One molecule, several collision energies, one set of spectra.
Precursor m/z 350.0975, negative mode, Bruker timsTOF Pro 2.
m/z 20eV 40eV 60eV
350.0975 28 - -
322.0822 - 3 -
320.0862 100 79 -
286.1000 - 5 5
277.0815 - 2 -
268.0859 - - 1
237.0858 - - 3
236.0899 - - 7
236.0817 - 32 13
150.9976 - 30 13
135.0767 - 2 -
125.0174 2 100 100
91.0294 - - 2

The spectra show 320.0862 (C18H14N3OS-) as the strongest signal at low energy, with 125.0174 (C5H5N2S-) taking its place at high energy.
1. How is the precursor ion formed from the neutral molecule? [M-H]-
2. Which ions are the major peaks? 320.0862 C18H14N3OS-; 150.9976 C6H3N2OS-; 125.0174 C5H5N2S-
3. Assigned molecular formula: C19H17N3O2S
4. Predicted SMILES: Cc1c(C(=O)Nc2nc3c(s2)COCC3)cccc1-c1ccccn1
